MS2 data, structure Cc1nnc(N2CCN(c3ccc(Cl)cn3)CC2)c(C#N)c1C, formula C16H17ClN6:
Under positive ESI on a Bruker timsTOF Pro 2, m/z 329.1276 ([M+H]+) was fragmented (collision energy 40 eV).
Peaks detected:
[111.995, 5] [C5H3ClN+], [117.045, 2] [C7H5N2+], [119.061, 3] [C7H7N2+], [134.072, 4] [C7H8N3+], [148.087, 6] [C8H10N3+], [149.083, 6] [C7H9N4+], [155.038, 26] [C7H8ClN2+], [175.098, 100] [C9H11N4+], [181.053, 5] [C9H10ClN2+], [201.114, 4] [C11H13N4+]
